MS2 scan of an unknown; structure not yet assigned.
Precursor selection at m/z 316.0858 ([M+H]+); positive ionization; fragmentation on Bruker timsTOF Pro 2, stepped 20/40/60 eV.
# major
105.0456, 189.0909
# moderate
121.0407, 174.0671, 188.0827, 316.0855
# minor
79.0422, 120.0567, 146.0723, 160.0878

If [M+H]+ is correct, the neutral compound is 316.0858 - 1.0073 = 315.0785 Da.
Of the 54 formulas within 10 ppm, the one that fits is C16H14ClN3O2 (+3.4 ppm, RDBE 11).
Given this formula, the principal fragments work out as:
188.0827 C10H10N3O+, loss of C6H5ClO
174.0671 C9H8N3O+, loss of C7H7ClO
160.0878 C9H10N3+, loss of C7H5ClO2
Q: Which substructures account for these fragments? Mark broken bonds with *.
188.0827 *C(C)(C)c1nc(-c2ccncc2)no1
Conclusion: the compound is CC(C)(Oc1ccc(Cl)cc1)c1nc(-c2ccncc2)no1, formula C16H14ClN3O2.
